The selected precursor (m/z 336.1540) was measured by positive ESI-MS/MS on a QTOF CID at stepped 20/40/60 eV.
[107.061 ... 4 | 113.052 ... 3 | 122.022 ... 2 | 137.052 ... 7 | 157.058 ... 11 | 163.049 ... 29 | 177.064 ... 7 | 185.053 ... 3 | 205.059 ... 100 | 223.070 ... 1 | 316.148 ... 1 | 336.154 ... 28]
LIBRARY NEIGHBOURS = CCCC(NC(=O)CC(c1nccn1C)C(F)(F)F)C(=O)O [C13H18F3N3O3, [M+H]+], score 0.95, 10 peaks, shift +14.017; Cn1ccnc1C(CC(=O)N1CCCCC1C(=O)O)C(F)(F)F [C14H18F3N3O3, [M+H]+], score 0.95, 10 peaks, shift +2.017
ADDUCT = [M+H]+
CANDIDATE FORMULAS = C14H20F3N3O3 (+3.1 ppm), C11H24F3N3O3S (-6.9 ppm), C12H20ClF2N7 (+9.1 ppm); 45 CHNOPSFCl formulas within 10 ppm
FORMULA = C14H20F3N3O3
SMILES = C(=O)(O)C(CC(C)C)NC(=O)CC(c1nccn1C)C(F)(F)F
